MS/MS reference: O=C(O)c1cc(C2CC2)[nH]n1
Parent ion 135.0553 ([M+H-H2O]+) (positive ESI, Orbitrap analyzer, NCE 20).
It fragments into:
over 30%: 95.0489, 135.0551 [C7H7N2O+] | 5 to 30%: 53.0020, 53.0384, 77.0383, 79.0539, 80.0491, 94.0285, 105.0446 [C6H5N2+], 107.0602 [C6H7N2+] | up to 5%: 54.0337
